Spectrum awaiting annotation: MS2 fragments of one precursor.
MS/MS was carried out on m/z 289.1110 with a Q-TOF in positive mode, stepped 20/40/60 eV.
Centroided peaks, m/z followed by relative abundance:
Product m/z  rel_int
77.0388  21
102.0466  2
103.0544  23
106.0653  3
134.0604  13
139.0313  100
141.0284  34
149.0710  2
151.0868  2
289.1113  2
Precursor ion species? [M+H]+
Based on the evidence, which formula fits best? C16H17ClN2O
Which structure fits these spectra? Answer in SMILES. Cc1ccc(CNCc2cccc(C(N)=O)c2)cc1Cl
